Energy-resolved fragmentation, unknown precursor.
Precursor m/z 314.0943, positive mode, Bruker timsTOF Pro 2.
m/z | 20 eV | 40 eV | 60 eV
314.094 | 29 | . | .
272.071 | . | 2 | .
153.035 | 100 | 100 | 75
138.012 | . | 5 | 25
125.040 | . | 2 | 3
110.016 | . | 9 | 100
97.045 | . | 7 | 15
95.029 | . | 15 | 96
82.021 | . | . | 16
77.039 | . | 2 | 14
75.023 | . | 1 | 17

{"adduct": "[M+H]+", "fragments": "153.035 C8H6FO2+; 97.045 C6H6F+; 95.029 C6H4F+; 82.021 C5H3F+; 77.039 C6H5+; 75.023 C6H3+", "formula": "C16H12FN3O3", "smiles": "COc1ccc(F)cc1C(=O)Nc1cccc(-c2nnco2)c1"}
